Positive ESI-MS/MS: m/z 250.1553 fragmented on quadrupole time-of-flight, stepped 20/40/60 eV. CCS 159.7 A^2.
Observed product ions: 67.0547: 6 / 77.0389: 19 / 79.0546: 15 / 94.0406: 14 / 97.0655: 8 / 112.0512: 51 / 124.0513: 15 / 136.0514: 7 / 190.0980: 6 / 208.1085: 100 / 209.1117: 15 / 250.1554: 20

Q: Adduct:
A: [M+H]+
Q: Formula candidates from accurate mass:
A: C13H19N3O2 (+1.2 ppm), C8H20ClN7 (+4.6 ppm), C11H24NO3P (-5.4 ppm); 5 CHNOPSFCl formulas within 10 ppm
Q: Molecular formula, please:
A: C13H19N3O2
Q: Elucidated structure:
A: CC(C)Oc1nccnc1N1CC2C(CO)C2C1
